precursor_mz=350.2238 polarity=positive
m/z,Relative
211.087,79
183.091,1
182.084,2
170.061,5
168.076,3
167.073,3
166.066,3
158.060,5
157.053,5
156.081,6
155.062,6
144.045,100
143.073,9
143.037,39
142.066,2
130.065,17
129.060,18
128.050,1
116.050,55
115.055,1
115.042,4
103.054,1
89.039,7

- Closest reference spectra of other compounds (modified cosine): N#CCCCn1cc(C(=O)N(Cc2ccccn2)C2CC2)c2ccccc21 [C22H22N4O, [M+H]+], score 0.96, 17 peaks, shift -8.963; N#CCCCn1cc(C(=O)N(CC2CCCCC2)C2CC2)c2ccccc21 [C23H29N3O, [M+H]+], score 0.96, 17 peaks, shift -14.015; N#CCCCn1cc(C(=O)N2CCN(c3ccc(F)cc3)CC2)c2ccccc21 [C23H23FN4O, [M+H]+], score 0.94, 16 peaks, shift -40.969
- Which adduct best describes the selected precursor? [M+H]+
- Neutral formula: C22H27N3O
- 2D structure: N#CCCCn1cc(C(=O)N(C2CCCCC2)C2CC2)c2ccccc21
- Instrument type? Bruker timsTOF Pro 2
- Which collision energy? 60 eV
- Collision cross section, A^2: 185.9
